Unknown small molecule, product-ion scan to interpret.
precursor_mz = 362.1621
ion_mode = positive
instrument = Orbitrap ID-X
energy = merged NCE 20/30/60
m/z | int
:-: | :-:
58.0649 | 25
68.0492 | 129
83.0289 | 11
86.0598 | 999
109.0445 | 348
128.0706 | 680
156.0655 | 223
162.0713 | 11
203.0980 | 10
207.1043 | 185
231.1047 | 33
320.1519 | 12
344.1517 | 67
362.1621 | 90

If [M+H]+ is correct, the neutral compound is 362.1621 - 1.0073 = 361.1548 Da.
formula_candidates=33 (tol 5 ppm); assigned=C17H20FN5O3; error=-0.5 ppm; rdbe=10
Reading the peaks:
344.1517 C17H19FN5O2+, loss of water (H2O)
231.1047 C12H12FN4+, loss of C5H9NO3
207.1043 C10H12FN4+, loss of C7H9NO3
156.0655 C7H10NO3+, loss of C10H11FN4
128.0706 C6H10NO2+, loss of C11H11FN4O
109.0445 C7H6F+, loss of C10H15N5O3; fluorobenzyl
86.0598 C4H8NO+, loss of C13H13FN4O2
68.0492 C4H6N+, loss of C13H15FN4O3
Substructure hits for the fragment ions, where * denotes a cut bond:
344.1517 *C1CC(C(=O)Nc2nnn(Cc3ccccc3F)c2C)N(C(C)=O)C1
207.1043 *Nc1nnn(Cc2ccccc2F)c1C
156.0655 *C(=O)C1CC(O)CN1C(C)=O
128.0706 *C1CC(O)CN1C(C)=O
Verdict: CC(=O)N1CC(O)CC1C(=O)Nc1nnn(Cc2ccccc2F)c1C (formula C17H20FN5O3).
